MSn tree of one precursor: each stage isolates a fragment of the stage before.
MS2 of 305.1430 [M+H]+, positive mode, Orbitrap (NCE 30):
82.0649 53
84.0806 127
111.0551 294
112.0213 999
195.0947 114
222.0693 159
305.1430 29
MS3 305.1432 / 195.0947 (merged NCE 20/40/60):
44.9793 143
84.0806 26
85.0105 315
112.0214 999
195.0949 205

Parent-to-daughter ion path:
C15H21N4OS+, minus C5H6N2O gives C10H15N2S+
1. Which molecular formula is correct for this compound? C15H20N4OS
2. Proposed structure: Cc1cnc(OC2CCN(Cc3scnc3C)CC2)nc1
